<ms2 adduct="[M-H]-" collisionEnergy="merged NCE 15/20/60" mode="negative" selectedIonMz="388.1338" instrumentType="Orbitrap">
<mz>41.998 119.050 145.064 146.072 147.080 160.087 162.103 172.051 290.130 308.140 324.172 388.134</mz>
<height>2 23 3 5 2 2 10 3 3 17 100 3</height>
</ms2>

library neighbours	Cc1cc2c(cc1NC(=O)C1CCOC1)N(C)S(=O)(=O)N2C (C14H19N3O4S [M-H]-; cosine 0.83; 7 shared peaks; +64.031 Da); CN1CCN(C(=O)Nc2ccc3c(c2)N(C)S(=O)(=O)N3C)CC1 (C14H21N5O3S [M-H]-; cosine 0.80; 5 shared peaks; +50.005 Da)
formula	C19H23N3O4S
precursor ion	C19H22N3O4S-
fragments	324.172 C19H22N3O2-, 308.140 C18H18N3O2-, 162.103 C9H12N3-, 119.050 C8H7O-
smiles	COc1ccc(CCC(=O)Nc2cc3c(cc2C)N(C)S(=O)(=O)N3C)cc1
